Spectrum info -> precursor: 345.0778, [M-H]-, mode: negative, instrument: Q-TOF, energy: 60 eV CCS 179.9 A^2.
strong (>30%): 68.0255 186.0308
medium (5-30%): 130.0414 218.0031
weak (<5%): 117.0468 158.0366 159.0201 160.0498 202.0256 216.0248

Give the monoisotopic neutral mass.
346.0848
Elemental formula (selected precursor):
C14H13N6O3S-
Determine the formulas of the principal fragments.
218.0031 C9H4N3O2S-; 202.0256 C9H4N3O3-; 186.0308 C9H4N3O2-; 130.0414 C7H4N3-; 68.0255 C2H2N3-
Looking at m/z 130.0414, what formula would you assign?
C7H4N3-
What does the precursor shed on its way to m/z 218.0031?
C5H9N3O
Write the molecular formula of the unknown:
C14H14N6O3S
How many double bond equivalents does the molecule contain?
11
Functional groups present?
ester; methoxy; thioether; pyridine; pyrimidine
Report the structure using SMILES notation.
COC(=O)c1cc(C)nc2nc(SCCn3cncn3)[nH]c(=O)c12
